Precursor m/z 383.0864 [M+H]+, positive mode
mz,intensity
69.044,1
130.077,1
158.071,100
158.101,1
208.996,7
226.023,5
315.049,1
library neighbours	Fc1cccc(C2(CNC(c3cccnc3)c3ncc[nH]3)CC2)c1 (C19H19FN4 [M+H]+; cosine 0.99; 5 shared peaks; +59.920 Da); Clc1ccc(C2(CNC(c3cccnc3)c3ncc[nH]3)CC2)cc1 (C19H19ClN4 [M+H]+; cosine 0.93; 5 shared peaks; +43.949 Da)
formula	C19H19BrN4
fragments	226.023 C10H13BrN+; 208.996 C10H10Br+; 158.071 C9H8N3+
smiles	Brc1cccc(C2(CNC(c3cccnc3)c3ncc[nH]3)CC2)c1
name	{[1-(3-bromophenyl)cyclopropyl]methyl}[(1H-imidazol-2-yl)(pyridin-3-yl)methyl]amine
instrument	Orbitrap ID-X
collision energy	NCE 20%
